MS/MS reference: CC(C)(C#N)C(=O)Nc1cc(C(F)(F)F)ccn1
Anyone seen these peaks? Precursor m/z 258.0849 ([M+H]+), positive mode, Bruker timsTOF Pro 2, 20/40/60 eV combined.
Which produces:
    <peak mz="70.066" i="2"/> [C4H8N+]
    <peak mz="75.005" i="8"/>
    <peak mz="99.005" i="2"/>
    <peak mz="126.015" i="32"/> [C6H2F2N+]
    <peak mz="135.030" i="3"/>
    <peak mz="146.022" i="97"/> [C6H3F3N+]
    <peak mz="163.048" i="4"/> [C6H6F3N2+]
    <peak mz="164.032" i="8"/>
    <peak mz="173.033" i="7"/> [C7H4F3N2+]
    <peak mz="188.044" i="11"/>
    <peak mz="189.028" i="100"/> [C7H4F3N2O+]
    <peak mz="203.079" i="2"/> [C9H10F3N2+]
    <peak mz="213.064" i="8"/> [C10H8F3N2+]
    <peak mz="215.078" i="3"/> [C10H10F3N2+]
    <peak mz="230.091" i="3"/> [C10H11F3N3+]
    <peak mz="240.075" i="14"/> [C11H9F3N3+]
    <peak mz="258.085" i="91"/> [C11H11F3N3O+]
Collision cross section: 156.7
